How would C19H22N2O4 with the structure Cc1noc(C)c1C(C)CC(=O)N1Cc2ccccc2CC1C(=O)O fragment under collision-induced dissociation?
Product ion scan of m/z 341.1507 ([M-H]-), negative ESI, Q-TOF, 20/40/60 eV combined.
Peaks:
strong (>30%): 176.072
medium (5-30%): 341.151 297.161 164.071
weak (<5%): 174.091
Collision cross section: 183.6
